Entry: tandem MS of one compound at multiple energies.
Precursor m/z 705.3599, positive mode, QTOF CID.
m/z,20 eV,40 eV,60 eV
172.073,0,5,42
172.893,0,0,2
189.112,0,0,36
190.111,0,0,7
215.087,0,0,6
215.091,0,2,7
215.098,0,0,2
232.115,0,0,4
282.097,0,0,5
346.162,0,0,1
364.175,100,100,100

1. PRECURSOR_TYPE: [2M+Na]+
2. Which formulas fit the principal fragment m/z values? 364.175 C18H23N5NaO2+; 189.112 C8H14N4Na+; 172.073 C9H11NNaO+
3. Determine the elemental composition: C18H23N5O2
4. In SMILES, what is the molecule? O=C(Nc1ncn(C2CCCCC2)n1)NC1c2ccccc2CC1O
